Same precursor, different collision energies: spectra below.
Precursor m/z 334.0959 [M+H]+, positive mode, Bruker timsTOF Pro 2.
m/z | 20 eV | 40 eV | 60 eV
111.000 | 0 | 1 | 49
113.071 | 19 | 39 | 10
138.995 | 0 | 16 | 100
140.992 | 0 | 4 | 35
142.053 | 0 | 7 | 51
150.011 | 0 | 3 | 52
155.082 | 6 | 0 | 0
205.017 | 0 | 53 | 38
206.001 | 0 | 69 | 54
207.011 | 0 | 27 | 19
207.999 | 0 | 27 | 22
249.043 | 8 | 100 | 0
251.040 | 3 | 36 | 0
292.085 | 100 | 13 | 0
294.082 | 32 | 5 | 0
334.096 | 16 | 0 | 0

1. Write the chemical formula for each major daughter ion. 292.085 C14H15ClN3O2+; 249.043 C12H10ClN2O2+; 206.001 C10H5ClNO2+; 205.017 C10H6ClN2O+; 150.011 C8H5ClN+; 142.053 C9H6N2+; 113.071 C5H9N2O+; 111.000 C6H4Cl+
2. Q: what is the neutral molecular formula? C16H16ClN3O3
3. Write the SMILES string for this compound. CC(=O)N1CCN(C(=O)c2cc(-c3cccc(Cl)c3)on2)CC1
